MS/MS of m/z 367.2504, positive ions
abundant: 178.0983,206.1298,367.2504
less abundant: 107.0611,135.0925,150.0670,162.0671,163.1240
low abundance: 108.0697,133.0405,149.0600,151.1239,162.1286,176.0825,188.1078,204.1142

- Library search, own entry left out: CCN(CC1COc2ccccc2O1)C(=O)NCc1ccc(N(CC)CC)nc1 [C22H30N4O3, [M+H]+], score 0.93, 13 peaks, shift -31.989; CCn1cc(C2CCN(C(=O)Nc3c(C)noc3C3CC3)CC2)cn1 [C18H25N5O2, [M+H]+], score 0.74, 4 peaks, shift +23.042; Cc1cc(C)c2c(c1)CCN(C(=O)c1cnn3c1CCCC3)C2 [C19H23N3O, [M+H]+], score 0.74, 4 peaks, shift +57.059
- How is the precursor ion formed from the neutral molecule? [M+H]+
- Which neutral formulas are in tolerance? C18H38O5S (-2.4 ppm), C22H30N4O (+3.2 ppm), C18H35FO6 (+3.7 ppm), C12H28F2N10O (+4.3 ppm), C17H36FN2O3P (-4.5 ppm); 27 CHNOPSFCl formulas within 10 ppm
- Give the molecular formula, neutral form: C22H30N4O
- If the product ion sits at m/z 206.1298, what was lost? C11H15N
- Propose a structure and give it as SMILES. CCN(CC)c1ccc(CNC(=O)N2CCCC2Cc2ccccc2)cn1
- Which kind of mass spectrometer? Bruker timsTOF Pro 2
- CE: 20/40/60 eV combined
- Collision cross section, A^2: 190.5
